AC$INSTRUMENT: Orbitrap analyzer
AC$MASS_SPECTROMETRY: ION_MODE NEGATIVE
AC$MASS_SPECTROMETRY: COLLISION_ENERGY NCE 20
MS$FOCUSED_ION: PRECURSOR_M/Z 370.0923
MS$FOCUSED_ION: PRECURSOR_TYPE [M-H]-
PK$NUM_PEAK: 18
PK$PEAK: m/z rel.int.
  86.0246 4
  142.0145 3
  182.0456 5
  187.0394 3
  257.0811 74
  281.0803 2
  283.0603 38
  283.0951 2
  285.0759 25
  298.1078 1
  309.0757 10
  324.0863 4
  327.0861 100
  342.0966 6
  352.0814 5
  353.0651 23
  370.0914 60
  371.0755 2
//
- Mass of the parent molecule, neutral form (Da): 371.1005
- Parent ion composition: C19H16NO7-
- Peak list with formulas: 353.0651 C19H13O7-; 327.0861 C18H15O6-; 285.0759 C16H13O5-; 283.0603 C16H11O5-; 257.0811 C15H13O4-
- How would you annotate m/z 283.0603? C16H11O5-
- Mass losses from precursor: H3N (ammonia) to 353.0651, CHNO (isocyanic acid) to 327.0861
- What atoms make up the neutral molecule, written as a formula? C19H17NO7
- How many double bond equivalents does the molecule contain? 12
- How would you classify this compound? Phenylpropanoids and polyketides / Tetracyclines
- Groups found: amide, ketone, phenol, alcohol, benzene ring
- Resolved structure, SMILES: NC(=O)C1=C(O)C2(O)C(=O)C3=C(O)c4c(O)cccc4CC3CC2CC1=O
- Compound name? Incyclinide
